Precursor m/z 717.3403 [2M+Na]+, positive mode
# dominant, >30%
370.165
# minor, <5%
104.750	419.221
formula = C20H21N5O
precursor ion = C40H42N10NaO2+
instrument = Bruker timsTOF Pro 2
collision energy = 40 eV
ccs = 284.3
